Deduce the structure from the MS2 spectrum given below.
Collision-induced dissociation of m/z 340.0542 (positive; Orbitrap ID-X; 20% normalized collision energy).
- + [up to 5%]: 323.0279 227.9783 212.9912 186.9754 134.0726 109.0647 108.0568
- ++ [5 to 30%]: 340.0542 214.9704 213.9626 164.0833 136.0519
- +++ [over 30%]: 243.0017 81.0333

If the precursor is [M+H]+, then M = 340.0542 - 1.0073 = 339.0469 Da.
Elemental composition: C15H18BrNO3, -0.2 ppm, RDBE 7.
Assign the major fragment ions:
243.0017 C10H12BrO2+, loss of C5H7NO
214.9704 C8H8BrO2+, loss of C7H11NO
213.9626 C8H7BrO2+, loss of C7H12NO
164.0833 C10H12O2+, loss of C5H7BrNO
81.0333 C5H5O+, loss of C10H14BrNO2
Product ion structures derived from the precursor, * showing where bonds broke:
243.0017 *Cc1cc(Br)cc(OC)c1OCC
164.0833 *Cc1cc(*)cc(OC)c1OCC
81.0333 *Cc1ccco1
What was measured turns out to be CCOc1c(CNCc2ccco2)cc(Br)cc1OC, i.e. C15H18BrNO3.
